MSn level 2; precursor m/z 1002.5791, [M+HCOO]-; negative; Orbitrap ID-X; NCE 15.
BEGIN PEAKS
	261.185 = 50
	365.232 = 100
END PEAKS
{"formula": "C53H83NO14", "class": "Phenylpropanoids and polyketides / Macrolide lactams", "smiles": "COC1CC2CCC(C)C(O)(O2)C(=O)C(=O)N2CCCCC2C(=O)OC(C(C)CC2CCC(OCCO)C(OC)C2)CC(=O)C(C)C=C(C)C(O)C(OC)C(=O)C(C)CC(C)C=CC=CC=C1C", "name": "001, RAD"}
